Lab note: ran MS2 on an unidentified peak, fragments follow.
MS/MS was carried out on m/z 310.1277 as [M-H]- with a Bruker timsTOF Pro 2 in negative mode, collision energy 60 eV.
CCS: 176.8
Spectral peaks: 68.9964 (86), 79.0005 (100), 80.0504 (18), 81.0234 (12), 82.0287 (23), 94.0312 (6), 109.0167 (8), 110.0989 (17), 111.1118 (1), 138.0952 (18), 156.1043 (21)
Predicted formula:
C13H20F3NO4
Predicted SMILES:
CC(OCC(F)(F)F)C(=O)N1CCCCC1CCC(=O)O
